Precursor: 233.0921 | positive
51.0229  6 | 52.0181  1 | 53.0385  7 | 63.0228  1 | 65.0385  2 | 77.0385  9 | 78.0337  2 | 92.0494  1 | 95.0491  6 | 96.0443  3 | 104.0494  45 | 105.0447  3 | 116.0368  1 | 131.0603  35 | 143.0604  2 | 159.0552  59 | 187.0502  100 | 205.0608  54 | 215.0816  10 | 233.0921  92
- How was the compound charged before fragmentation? [M+H]+
- Possible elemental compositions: C12H12N2O3 (+0.1 ppm), C9H16ClF3O (+2.8 ppm), C8H16F3O2P (+3.5 ppm), C7H13ClN6O (+3.8 ppm); 8 CHNOPSFCl formulas within 5 ppm
- Formula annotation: C12H12N2O3
- Calc. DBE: 8
- Compound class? Naphthyridines
- Structural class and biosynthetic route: Alkaloids / Nicotinic acid alkaloids
- Write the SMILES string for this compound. CCn1cc(C(=O)O)c(=O)c2ccc(C)nc21
- Compound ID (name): nalidixic acid
- Reported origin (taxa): Phaseolus vulgaris
- Instrument: Orbitrap ID-X, MSn scans merged into one pseudo-MS2
- Which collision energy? merged NCE 20/40/45/60
